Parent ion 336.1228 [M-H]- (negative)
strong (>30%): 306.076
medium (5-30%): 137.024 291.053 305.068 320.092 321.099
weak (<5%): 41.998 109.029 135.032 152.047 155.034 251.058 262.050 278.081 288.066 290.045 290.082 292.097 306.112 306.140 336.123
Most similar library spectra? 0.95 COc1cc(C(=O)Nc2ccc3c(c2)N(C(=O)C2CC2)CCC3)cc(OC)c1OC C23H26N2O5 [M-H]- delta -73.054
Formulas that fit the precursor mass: C15H28ClNOS2 (0.0 ppm), C14H20N5O3P (-0.9 ppm), C20H19NO4 (-3.9 ppm), C12H21ClFN5O3 (-4.8 ppm); 31 CHNOPSFCl formulas within 5 ppm
Neutral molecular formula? C20H19NO4
Give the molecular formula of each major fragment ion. 321.099 C19H15NO4-; 320.092 C19H14NO4-; 306.076 C18H12NO4-; 305.068 C18H11NO4-; 288.066 C18H10NO3-
What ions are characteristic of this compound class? 41.998 = cyanate
What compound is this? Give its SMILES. COc1cc(C(=O)Nc2ccc3ccccc3c2)cc(OC)c1OC
Which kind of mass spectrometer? Orbitrap ID-X
Which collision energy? NCE 45%
